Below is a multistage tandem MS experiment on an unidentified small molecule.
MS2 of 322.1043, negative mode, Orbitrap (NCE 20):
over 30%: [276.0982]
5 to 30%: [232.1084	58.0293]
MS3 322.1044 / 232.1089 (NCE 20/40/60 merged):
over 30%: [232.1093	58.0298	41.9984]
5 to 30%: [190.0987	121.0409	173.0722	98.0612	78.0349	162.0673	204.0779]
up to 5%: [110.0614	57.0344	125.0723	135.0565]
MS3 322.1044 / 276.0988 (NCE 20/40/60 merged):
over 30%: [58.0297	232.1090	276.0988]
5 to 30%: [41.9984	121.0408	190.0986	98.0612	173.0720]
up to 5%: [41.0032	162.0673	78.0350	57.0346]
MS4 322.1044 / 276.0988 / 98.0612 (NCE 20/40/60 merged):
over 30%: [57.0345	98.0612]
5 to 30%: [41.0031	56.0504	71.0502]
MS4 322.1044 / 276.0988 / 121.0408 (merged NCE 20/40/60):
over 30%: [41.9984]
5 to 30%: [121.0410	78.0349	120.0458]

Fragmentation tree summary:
C14H16N3O6-, minus C2H2O4 gives C12H14N3O2-
C14H16N3O6-, minus CH2O2 gives C13H14N3O4-, minus C8H6N2O3 gives C5H8NO-
C14H16N3O6-, minus CH2O2 gives C13H14N3O4-, minus C7H9NO3 gives C6H5N2O-
- Precursor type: [M+HCOO]-
- Suggest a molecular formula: C13H15N3O4
- In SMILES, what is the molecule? O=C(C)NC1CCN(C(=O)c2ccc(C(=O)O)nc2)C1
